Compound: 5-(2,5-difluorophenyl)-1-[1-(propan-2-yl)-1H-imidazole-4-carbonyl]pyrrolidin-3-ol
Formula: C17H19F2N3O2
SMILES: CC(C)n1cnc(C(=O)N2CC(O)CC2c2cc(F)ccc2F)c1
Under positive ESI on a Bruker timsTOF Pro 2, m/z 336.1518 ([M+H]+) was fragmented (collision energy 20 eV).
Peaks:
mz,intensity
95.025,3
137.072,70
155.082,7
182.079,3
196.109,77
301.115,2
318.142,30
336.152,100
